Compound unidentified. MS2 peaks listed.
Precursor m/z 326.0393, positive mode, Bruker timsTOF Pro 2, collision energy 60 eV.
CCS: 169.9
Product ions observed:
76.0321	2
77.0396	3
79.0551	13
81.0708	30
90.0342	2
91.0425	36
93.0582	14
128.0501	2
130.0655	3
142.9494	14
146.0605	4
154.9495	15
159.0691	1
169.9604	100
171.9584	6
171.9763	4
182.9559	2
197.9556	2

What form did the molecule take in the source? [M+H]+. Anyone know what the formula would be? C14H16BrNO3. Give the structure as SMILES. O=C(O)C1CCCCC1C(=O)Nc1ccc(Br)cc1.
